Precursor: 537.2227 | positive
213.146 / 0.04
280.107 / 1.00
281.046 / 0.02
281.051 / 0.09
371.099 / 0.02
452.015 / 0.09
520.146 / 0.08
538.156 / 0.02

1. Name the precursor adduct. [2M+Na]+
2. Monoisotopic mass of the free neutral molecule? 257.1164
3. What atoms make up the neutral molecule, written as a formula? C14H15N3O2
4. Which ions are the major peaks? 280.107 C14H15N3NaO2+
5. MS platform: Bruker timsTOF Pro 2
6. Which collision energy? 20 eV
7. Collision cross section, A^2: 211.7
